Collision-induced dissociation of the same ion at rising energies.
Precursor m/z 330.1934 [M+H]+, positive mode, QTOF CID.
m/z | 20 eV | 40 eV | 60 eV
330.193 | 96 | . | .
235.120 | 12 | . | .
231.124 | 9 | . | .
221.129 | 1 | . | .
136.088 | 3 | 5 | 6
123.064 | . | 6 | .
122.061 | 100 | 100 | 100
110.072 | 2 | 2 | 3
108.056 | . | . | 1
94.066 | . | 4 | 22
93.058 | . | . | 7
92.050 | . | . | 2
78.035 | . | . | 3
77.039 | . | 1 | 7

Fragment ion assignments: 235.120 C11H15N4O2+, 122.061 C7H8NO+, 94.066 C6H8N+. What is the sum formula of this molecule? C17H23N5O2. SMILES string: C1C(OC)CC(c2nnc3n2CCC3)N1C(=O)c1c(C)ccn1C.
